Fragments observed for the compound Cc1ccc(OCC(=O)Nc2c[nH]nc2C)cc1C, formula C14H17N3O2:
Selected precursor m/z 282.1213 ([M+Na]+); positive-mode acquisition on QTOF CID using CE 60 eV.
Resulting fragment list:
dominant [>30%]: 96.0558 [C4H6N3+]
intermediate [5-30%]: 70.0408, 69.0450 [C3H5N2+]
CCS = 177.5
